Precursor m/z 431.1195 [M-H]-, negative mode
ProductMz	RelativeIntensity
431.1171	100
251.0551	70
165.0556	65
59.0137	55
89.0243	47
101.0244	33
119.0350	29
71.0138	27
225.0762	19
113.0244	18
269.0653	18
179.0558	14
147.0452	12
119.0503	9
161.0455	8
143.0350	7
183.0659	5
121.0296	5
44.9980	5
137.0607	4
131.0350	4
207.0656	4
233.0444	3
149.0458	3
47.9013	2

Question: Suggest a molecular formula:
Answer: C18H24O12
Question: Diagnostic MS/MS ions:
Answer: 113.0244 = hexuronic-acid or hexose ring fragment, 59.0137 = acetate or sugar cross-ring ion
Question: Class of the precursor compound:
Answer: Prenol lipids / Terpene glycosides
Question: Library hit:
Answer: Asperulosidic acid
Question: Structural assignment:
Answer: CC(=O)OCC1=CC(O)C2C(C(=O)O)=COC(OC3OC(CO)C(O)C(O)C3O)C12
Question: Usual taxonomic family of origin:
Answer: Rubiaceae
Question: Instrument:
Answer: Orbitrap ID-X
Question: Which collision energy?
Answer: NCE 20
